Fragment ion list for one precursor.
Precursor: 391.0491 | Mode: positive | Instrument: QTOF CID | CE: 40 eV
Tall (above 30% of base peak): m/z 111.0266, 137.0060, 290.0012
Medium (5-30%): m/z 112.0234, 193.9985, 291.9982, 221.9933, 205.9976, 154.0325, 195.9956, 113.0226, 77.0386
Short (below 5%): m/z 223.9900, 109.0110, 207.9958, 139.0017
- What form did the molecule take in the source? [M+H]+
- Deduce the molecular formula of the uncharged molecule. C16H14ClF3N2O2S
- Top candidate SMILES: C(C)(=O)NC(CC(=O)Nc1ccc(Cl)c(C(F)(F)F)c1)c1cccs1
- Identify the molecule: N-[4-chloro-3-(trifluoromethyl)phenyl]-3-acetamido-3-(thiophen-2-yl)propanamide
